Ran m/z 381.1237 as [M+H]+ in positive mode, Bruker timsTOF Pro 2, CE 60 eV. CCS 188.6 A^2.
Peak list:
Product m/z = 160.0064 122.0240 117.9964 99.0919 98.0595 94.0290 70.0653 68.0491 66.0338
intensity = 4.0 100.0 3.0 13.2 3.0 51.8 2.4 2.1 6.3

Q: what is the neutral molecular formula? C16H20N4O5S. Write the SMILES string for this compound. Cc1noc(C)c1S(=O)(=O)N1CCCN(C(=O)c2ccc(O)nc2)CC1.
